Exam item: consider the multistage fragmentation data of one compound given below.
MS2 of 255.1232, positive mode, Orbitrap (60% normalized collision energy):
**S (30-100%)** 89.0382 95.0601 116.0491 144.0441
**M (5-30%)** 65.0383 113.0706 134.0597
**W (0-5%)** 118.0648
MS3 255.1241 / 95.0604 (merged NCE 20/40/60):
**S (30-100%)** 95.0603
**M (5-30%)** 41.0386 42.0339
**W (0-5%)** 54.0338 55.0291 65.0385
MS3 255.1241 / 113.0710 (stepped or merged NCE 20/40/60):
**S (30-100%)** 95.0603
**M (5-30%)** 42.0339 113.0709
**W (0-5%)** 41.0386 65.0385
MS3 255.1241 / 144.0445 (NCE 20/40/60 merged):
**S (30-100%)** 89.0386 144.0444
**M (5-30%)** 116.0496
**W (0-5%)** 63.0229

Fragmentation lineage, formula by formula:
C14H15N4O+, minus C9H8N2O gives C5H7N2+
C14H15N4O+, minus C5H9N3 gives C9H6NO+
Q: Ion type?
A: [M+H]+
Q: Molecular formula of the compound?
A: C14H14N4O
Q: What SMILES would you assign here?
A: N(Cc1cc(C)[nH]n1)C(=O)c1cc2ccccc2[nH]1
